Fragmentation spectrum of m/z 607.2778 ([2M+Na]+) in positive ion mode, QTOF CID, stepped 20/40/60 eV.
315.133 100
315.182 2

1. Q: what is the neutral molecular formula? C16H16N6
2. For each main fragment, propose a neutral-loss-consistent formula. 315.133 C16H16N6Na+
